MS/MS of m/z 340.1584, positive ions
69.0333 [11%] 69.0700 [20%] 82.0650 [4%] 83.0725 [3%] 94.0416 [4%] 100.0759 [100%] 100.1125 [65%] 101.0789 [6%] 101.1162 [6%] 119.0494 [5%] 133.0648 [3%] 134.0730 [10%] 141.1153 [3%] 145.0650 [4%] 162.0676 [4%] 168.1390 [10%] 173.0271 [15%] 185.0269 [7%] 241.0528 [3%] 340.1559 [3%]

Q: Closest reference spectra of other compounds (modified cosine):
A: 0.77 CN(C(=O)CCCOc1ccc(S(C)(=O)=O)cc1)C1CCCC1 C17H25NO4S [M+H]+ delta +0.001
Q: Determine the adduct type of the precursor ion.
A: [M+H]+
Q: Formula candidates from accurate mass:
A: C17H25NO4S (+2.0 ppm), C9H21F4N5O4 (-5.4 ppm), C15H24F3NO2S (+9.3 ppm); 42 CHNOPSFCl formulas within 10 ppm
Q: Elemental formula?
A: C17H25NO4S
Q: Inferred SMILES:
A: CC(C1CC1)N(C)C(=O)CCCOc1ccc(S(C)(=O)=O)cc1
Q: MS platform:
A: Bruker timsTOF Pro 2
Q: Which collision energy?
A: 40 eV
Q: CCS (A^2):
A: 190.9
